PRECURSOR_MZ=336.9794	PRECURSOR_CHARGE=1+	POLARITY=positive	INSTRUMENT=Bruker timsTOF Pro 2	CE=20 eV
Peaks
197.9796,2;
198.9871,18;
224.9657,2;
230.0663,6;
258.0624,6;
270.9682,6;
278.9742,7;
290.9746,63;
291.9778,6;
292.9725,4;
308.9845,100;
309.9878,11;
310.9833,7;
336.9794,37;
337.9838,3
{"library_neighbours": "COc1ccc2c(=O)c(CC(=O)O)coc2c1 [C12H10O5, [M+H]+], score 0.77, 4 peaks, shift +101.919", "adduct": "[M+H]+", "formula": "C11H8BrF3N2O2", "precursor_ion": "C11H9BrF3N2O2+", "smiles": "O=C1CN(C(=O)CC(F)(F)F)c2cc(Br)ccc2N1"}
